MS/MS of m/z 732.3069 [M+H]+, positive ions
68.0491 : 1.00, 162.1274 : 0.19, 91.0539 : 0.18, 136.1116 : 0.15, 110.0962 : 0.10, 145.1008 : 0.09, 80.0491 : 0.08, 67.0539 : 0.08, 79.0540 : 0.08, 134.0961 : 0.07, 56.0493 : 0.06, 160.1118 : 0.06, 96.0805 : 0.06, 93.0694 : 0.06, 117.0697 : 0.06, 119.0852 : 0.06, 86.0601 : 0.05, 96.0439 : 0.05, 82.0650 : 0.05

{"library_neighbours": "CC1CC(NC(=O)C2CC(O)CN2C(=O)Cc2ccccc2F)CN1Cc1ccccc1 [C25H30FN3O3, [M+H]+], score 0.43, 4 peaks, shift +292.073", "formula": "C35H46FN5O9S", "groups": "amide, lactam, sulfonamide, carbamate, benzene ring, pyrrolidine, aryl fluoride", "smiles": "O=C(NC1CCCCCC=CC2CC2(C(=O)NS(=O)(=O)C2CC2)NC(=O)C2CC(OC(=O)N3Cc4cccc(F)c4C3)CN2C1=O)OC(C)(C)C", "name": "Danoprevir", "instrument": "Orbitrap ID-X", "collision_energy": "60% (normalized)"}
